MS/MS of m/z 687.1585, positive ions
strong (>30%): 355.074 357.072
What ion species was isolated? [2M+Na]+. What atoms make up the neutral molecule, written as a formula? C16H14ClFN4O. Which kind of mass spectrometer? Bruker timsTOF Pro 2. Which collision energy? stepped 20/40/60 eV. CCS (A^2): 260.7.
